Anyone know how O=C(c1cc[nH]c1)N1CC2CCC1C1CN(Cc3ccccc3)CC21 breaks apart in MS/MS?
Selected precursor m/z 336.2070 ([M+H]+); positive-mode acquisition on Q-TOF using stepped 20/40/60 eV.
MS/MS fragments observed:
ABUNDANT (30-100%) at m/z 91.055, 336.208.
LESS ABUNDANT (5-30%) at m/z 94.029, 179.118.
LOW ABUNDANCE (0-5%) at m/z 136.112, 151.123, 184.076, 244.145.
CCS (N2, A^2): 188.6
